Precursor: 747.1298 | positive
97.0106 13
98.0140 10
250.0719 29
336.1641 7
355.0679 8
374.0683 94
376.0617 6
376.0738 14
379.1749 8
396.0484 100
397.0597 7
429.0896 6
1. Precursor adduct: [2M+H]+
2. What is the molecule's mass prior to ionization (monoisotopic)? 373.0596
3. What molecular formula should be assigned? C16H14F3NO4S
4. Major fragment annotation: 97.0106 C5H5S+
5. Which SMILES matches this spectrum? COC(=O)c1ccc(NC(=O)Cc2ccsc2)c(OCC(F)(F)F)c1
6. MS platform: Bruker timsTOF Pro 2
7. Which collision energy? 20/40/60 eV combined
8. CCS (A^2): 248.6
